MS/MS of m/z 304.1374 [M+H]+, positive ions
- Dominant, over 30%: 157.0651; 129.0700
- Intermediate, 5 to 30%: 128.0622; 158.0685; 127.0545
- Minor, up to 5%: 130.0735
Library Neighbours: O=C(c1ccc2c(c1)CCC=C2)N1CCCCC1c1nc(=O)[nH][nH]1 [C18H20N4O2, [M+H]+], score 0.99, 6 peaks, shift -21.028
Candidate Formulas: C17H21NO2S (+2.7 ppm), C13H21NO7 (-5.5 ppm), C14H19F2NO4 (+6.3 ppm), C9H18ClN9O (-7.1 ppm), C14H25NO2S2 (-8.4 ppm); 32 CHNOPSFCl formulas within 10 ppm
Formula: C17H21NO2S
Fragments: 157.0651 C11H9O+; 129.0700 C10H9+; 128.0622 C10H8+; 127.0545 C10H7+
Rdbe: 8
Smiles: CC1CN(C(=O)c2ccc3c(c2)CCC=C3)CC(C)S1=O
Instrument: Bruker timsTOF Pro 2
Collision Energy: 40 eV
Ccs: 173.4
